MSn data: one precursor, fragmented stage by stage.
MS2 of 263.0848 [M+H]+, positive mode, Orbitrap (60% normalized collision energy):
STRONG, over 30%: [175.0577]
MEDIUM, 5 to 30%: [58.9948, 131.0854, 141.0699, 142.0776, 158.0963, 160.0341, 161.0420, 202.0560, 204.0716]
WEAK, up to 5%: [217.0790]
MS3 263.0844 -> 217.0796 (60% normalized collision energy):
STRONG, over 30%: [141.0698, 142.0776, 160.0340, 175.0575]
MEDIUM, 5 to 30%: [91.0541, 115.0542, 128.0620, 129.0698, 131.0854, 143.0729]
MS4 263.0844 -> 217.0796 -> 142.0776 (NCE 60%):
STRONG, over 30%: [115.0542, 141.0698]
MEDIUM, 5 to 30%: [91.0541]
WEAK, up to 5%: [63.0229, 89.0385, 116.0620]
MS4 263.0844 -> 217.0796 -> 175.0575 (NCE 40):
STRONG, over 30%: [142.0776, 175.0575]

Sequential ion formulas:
C13H15N2O2S+ -(CH2O2)-> C12H13N2S+ -(CH2N2)-> C11H11S+
Question: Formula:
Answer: C13H14N2O2S
Question: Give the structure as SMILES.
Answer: Cc1ccc(-c2nc(N)sc2CC(=O)O)cc1C
